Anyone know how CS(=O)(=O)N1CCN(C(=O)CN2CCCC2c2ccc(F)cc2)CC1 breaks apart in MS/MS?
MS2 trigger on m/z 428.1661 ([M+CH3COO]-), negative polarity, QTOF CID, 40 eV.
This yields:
high (above 30% of base peak)	82.996 / 126.002 / 149.072 / 225.140 / 237.140 / 243.150 / 382.153 / 382.160
mid (5-30%)	92.049 / 149.077 / 157.051 / 187.087 / 225.153 / 364.151 / 382.175 / 383.170
